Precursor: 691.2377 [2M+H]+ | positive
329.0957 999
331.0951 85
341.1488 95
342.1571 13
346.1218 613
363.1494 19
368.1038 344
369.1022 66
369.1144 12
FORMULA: C17H19N3O3S
FRAGMENTS: 346.1218 C17H20N3O3S+, 329.0957 C17H17N2O3S+
RDBE: 10
GROUPS: amide; benzene ring; thiophene
SMILES: CCC(=O)Nc1cccc(C(=O)Nc2sc(C)c(C)c2C(N)=O)c1
NAME: 4,5-dimethyl-2-(3-propanamidobenzamido)thiophene-3-carboxamide
INSTRUMENT: Bruker timsTOF Pro 2
COLLISION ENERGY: 20 eV
CCS: 253.9
